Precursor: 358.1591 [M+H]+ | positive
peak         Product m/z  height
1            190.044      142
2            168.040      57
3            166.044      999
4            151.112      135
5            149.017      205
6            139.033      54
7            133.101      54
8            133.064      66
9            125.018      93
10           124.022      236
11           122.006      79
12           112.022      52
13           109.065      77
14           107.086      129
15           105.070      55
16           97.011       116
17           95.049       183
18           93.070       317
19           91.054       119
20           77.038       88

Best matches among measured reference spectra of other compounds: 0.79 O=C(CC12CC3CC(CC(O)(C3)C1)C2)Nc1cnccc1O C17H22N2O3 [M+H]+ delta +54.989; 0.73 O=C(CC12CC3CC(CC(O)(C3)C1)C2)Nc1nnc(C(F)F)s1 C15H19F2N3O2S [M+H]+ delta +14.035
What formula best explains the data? C19H23N3O2S
Q: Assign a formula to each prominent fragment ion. 190.044 C9H8N3S+; 166.044 C7H8N3S+; 151.112 C10H15O+; 149.017 C7H5N2S+; 107.086 C8H11+; 95.049 C6H7O+; 93.070 C7H9+; 91.054 C7H7+
Compound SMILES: C12(CC(=O)Nc3cc(-c4cccs4)n[nH]3)CC3CC(CC(O)(C3)C1)C2
What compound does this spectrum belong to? 2-(3-hydroxyadamantan-1-yl)-N-[3-(thiophen-2-yl)-1H-pyrazol-5-yl]acetamide
Instrument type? Bruker timsTOF Pro 2
Collision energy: 60 eV
CCS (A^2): 194.0
